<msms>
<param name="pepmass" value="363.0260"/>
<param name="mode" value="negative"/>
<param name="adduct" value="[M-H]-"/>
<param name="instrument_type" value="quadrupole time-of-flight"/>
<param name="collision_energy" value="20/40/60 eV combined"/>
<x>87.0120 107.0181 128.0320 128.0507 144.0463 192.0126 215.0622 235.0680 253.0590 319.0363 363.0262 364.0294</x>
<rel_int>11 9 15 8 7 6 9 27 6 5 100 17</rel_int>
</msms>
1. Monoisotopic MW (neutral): 364.0329
2. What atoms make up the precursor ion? C16H9F2N2O4S-
3. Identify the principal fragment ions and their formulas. 319.0363 C15H9F2N2O2S-; 192.0126 C9H6NO2S-; 128.0507 C9H6N-; 128.0320 C6H4F2N-
4. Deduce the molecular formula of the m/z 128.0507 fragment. C9H6N-
5. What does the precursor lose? CO2 (carbon dioxide) to 319.0363
6. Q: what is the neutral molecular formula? C16H10F2N2O4S
7. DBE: 12
8. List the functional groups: carboxylic acid; aniline nitrogen; sulfonamide; benzene ring; pyridine; aryl fluoride
9. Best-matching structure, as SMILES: c12cccc(S(=O)(=O)Nc3cc(C(=O)O)c(F)cc3F)c1cccn2
